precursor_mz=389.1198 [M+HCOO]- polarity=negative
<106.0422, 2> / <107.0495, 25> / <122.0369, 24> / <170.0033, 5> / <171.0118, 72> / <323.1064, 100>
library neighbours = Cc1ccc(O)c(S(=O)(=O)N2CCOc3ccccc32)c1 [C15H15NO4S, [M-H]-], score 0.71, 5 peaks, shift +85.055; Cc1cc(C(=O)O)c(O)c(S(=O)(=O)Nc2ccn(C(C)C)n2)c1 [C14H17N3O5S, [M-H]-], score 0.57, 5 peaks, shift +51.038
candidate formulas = C18H20F4S (-1.7 ppm), C15H21FN2O4S (+2.9 ppm), C12H20ClF3N4O2 (-3.2 ppm), C11H26ClN4O2PS (+3.9 ppm); 83 CHNOPSFCl formulas within 10 ppm
formula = C15H21FN2O4S
precursor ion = C16H22FN2O6S-
rdbe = 6
smiles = CNC(=O)CC1(O)CCCN(S(=O)(=O)c2c(C)cccc2F)C1
name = 2-[1-(2-fluoro-6-methylbenzenesulfonyl)-3-hydroxypiperidin-3-yl]-N-methylacetamide
instrument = Bruker timsTOF Pro 2
collision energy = stepped 20/40/60 eV
ccs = 189.8
